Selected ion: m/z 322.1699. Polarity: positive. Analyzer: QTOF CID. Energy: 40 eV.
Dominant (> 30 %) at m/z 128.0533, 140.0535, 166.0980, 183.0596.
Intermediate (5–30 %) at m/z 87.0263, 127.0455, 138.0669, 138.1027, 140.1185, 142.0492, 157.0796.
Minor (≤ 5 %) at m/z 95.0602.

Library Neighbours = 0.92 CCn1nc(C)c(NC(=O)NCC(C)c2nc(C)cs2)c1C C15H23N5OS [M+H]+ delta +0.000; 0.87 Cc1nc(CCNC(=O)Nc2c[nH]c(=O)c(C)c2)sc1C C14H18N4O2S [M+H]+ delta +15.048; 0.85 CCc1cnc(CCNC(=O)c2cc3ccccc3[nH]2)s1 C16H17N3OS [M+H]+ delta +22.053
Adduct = [M+H]+
Neutral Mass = 321.1623
Candidate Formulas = C15H23N5OS (+0.9 ppm), C14H25ClFN3O2 (+2.2 ppm), C12H24FN5O2S (-2.6 ppm), C12H21F2N5O3 (+4.3 ppm), C17H24ClN3O (+5.7 ppm); 26 CHNOPSFCl formulas within 10 ppm
Formula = C15H23N5OS
Fragments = 166.0980 C8H12N3O+; 140.0535 C7H10NS+; 128.0533 C6H10NS+
Rdbe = 7
Smiles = CCn1nc(C)c(NC(=O)NCCc2nc(C)c(C)s2)c1C
